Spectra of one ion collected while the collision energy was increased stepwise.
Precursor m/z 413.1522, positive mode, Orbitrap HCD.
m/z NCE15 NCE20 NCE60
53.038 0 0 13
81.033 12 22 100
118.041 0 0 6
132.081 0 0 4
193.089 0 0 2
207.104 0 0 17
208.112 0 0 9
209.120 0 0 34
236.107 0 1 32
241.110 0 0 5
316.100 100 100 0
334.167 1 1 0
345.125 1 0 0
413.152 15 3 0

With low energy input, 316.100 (C17H18NO3S+) is the prominent product ion; with high energy input, 81.033 (C5H5O+) is.
Adduct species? [M+H]+. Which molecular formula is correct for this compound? C22H24N2O4S. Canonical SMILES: Cc1ccc(N(Cc2ccc(C(=O)NCc3ccco3)cc2)S(C)(=O)=O)cc1C.
